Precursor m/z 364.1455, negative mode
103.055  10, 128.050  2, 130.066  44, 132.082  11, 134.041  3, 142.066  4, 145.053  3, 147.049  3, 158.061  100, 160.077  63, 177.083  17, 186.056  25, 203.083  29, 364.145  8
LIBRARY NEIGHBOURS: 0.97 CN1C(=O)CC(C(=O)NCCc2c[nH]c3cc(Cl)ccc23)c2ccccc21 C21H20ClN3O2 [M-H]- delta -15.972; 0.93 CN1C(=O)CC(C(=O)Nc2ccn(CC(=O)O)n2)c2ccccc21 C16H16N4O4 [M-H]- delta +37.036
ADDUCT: [M-H]-
FORMULA: C21H20FN3O2
PRECURSOR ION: C21H19FN3O2-
GROUPS: amide, lactam, benzene ring, indole, aryl fluoride
NAME: N-[2-(5-fluoro-1H-indol-3-yl)ethyl]-1-methyl-2-oxo-1,2,3,4-tetrahydroquinoline-4-carboxamide
SMILES: CN1C(=O)CC(C(=O)NCCc2c[nH]c3ccc(F)cc23)c2ccccc21
INSTRUMENT: Bruker timsTOF Pro 2
COLLISION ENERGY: 40 eV
CCS: 177.8
